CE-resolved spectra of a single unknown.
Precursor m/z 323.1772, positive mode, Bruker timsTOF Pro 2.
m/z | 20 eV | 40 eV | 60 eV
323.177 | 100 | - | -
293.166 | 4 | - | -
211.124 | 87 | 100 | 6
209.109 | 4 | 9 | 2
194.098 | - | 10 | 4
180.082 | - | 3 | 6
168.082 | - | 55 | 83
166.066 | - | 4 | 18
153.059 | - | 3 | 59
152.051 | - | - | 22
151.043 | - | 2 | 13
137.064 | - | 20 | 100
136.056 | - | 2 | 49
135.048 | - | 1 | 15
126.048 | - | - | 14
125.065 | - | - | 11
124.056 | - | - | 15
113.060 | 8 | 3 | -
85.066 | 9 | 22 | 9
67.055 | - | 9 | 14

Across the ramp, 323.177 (C17H24FN2O3+) is the base peak at the low end and 137.064 (C8H8FN+) at the high end.
1. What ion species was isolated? [M+H]+
2. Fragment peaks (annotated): 211.124 C11H16FN2O+, 168.082 C9H11FNO+, 166.066 C9H9FNO+, 153.059 C8H8FNO+, 152.051 C8H7FNO+, 151.043 C8H6FNO+, 137.064 C8H8FN+, 136.056 C8H7FN+
3. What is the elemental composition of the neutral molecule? C17H23FN2O3
4. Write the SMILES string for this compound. c1(N2CCN(C(=O)C3CCCOC3)CC2)ccc(F)c(OC)c1
